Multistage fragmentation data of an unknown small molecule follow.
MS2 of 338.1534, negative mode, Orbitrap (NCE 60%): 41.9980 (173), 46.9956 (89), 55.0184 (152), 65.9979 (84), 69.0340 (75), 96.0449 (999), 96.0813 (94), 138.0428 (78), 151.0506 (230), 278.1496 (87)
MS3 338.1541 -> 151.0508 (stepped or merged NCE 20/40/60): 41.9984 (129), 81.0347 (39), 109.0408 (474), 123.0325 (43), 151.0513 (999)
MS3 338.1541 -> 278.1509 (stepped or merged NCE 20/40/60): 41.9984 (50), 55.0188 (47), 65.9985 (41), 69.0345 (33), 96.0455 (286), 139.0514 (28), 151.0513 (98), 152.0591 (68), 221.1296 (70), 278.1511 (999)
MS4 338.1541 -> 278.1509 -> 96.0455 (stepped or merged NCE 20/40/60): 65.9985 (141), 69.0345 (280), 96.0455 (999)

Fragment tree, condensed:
C16H24N3O3S- -(C9H17NOS)-> C7H7N2O2-
C16H24N3O3S- -(C2H4S)-> C14H20N3O3- -(C9H14N2O2)-> C5H6NO-
How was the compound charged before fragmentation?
[M-H]-
Deduce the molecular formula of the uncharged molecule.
C16H25N3O3S
Annotation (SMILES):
Cc1noc(C)c1C(=O)NCC1(N2CCSCC2)CCOCC1
